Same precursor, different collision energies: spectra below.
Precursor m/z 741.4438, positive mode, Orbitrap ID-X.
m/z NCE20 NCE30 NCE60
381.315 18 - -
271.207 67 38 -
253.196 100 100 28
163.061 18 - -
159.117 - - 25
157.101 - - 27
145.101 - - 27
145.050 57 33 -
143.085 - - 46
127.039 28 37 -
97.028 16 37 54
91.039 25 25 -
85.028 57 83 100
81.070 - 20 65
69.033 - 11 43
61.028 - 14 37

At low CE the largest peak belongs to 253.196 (C19H25+); by high CE, 85.028 (C4H5O2+) is largest.
Q: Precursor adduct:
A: [M+H-H2O]+
Q: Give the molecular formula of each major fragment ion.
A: 381.315 C27H41O+; 271.207 C19H27O+; 253.196 C19H25+; 163.061 C6H11O5+; 159.117 C12H15+; 157.101 C12H13+; 145.101 C11H13+; 145.050 C6H9O4+
Q: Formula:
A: C39H66O14
Q: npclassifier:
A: Terpenoids > Steroids
Q: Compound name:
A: Anemarrhenasaponin I
Q: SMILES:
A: CC(C)CCC1(O)OC2C(O)C3C4CCC5CC(OC6OC(CO)C(O)C(O)C6OC6OC(CO)C(O)C(O)C6O)CCC5(C)C4CCC3(C)C2C1C
Q: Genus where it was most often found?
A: Anemarrhena
